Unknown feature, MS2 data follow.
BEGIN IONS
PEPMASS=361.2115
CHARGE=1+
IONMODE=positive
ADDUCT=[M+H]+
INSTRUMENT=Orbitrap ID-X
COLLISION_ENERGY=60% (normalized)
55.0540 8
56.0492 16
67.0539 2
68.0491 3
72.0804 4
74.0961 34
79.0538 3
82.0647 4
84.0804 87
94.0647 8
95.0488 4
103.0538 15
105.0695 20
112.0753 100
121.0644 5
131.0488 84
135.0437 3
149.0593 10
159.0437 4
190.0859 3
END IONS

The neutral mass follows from [M+H]+ as 361.2115 - 1.0073 = 360.2042 Da.
20 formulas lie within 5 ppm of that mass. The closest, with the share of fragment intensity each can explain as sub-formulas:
C14H29N6O3P +1.0 ppm, 78%
C20H28N2O4 -1.9 ppm, 100%
C13H25FN8O3 +2.4 ppm, 78%
C13H28N8O2S -3.8 ppm, 78%
Fragments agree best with C20H28N2O4, which has 8 rings plus double bonds and a -1.9 ppm error.
Major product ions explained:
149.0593 C9H9O2+, loss of C11H20N2O2
131.0488 C9H7O+, loss of C11H22N2O3
112.0753 C6H10NO+, loss of C14H19NO3
105.0695 C8H9+, loss of C12H20N2O4
103.0538 C8H7+, loss of C12H22N2O4
94.0647 C6H8N+, loss of C14H21NO4
84.0804 C5H10N+, loss of C15H19NO4; tetrahydropyridinium (piperidine type)
74.0961 C4H12N+, loss of C16H17NO4
56.0492 C3H6N+, loss of C17H23NO4
Output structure CC(C)N(C)C(=O)C1CCN(C(=O)CCc2ccc(C(=O)O)cc2)CC1, formula C20H28N2O4.
